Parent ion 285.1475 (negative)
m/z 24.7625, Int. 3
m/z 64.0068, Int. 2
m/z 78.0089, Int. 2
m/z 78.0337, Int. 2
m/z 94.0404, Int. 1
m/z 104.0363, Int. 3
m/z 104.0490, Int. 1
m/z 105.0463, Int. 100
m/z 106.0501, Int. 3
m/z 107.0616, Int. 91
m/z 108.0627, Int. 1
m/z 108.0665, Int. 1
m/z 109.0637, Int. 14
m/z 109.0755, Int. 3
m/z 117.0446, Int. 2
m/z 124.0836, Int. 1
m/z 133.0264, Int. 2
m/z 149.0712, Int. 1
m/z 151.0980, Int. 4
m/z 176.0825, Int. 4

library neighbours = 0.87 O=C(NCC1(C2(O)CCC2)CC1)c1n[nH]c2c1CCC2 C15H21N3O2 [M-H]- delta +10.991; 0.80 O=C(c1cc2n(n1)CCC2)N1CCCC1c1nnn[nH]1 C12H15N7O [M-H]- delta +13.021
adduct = [M-H]-
formula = C14H18N6O
rdbe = 9
smiles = CCc1nnc2n1CCN(C(=O)c1n[nH]c3c1CCC3)C2
name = 7-{1H,4H,5H,6H-cyclopenta[c]pyrazole-3-carbonyl}-3-ethyl-5H,6H,7H,8H-[1,2,4]triazolo[4,3-a]pyrazine
instrument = Bruker timsTOF Pro 2
collision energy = 60 eV
ccs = 174.8
